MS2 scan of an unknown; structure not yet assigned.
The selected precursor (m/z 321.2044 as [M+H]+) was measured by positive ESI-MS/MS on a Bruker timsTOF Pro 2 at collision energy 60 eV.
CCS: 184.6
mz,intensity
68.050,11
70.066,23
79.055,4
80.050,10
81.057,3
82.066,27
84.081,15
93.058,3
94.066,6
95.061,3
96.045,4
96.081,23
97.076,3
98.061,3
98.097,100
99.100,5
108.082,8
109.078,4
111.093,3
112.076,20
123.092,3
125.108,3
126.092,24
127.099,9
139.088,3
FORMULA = C15H24N6O2
SMILES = CCN1CCCC(N2CC(NC(=O)Cc3cnnn3C)C2)C1=O
